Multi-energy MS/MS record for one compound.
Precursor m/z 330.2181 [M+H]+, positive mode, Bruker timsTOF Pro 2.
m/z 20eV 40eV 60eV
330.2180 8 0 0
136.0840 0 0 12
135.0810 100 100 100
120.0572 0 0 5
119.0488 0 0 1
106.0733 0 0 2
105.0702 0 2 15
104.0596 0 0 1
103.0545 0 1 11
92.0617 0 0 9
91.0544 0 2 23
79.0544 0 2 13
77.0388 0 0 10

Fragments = 135.0810 C9H11O+, 105.0702 C8H9+, 103.0545 C8H7+, 91.0544 C7H7+, 79.0544 C6H7+, 77.0388 C6H5+
Formula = C19H27N3O2
Name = 1-[(4-methoxy-2-methylphenyl)methyl]-3-[5-(propan-2-yl)-1,2,4-oxadiazol-3-yl]piperidine
Smiles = COc1ccc(CN2CCCC(c3noc(C(C)C)n3)C2)c(C)c1
